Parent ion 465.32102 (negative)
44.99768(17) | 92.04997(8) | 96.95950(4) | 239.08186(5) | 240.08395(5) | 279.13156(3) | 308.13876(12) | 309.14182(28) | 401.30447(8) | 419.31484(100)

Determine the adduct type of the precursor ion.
[M+HCOO]-
Formula:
C26H44O4
What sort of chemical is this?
Steroids and steroid derivatives / Bile acids, alcohols and derivatives
Deduced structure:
C1(CC)C(O)C2C3CCC(C(C)CCC(=O)O)C3(C)CCC2C2(C)CCC(O)CC12
Substance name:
Obeticholic acid
Which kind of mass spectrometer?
Orbitrap ID-X
Collision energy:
NCE 60%
